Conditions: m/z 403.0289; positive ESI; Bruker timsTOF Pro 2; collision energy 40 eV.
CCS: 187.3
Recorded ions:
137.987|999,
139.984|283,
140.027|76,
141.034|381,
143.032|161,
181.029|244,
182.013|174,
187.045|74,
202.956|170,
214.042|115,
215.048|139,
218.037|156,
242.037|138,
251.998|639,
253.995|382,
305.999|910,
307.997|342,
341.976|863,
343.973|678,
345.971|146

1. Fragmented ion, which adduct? [M+H]+
2. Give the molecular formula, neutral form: C16H16Cl2N2O4S
3. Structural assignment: Cc1ccc(NS(=O)(=O)c2cc(C(=O)NCCO)ccc2Cl)cc1Cl
4. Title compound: 4-chloro-3-[(3-chloro-4-methylphenyl)sulfamoyl]-N-(2-hydroxyethyl)benzamide
